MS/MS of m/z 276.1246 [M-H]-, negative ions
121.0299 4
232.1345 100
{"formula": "C15H19NO4", "fragments": "232.1345 C14H18NO2-; 121.0299 C7H5O2-", "smiles": "CC1CN(C(=O)c2ccc(C(=O)O)cc2)CC(C)(C)O1", "instrument": "Bruker timsTOF Pro 2", "collision_energy": "40 eV"}
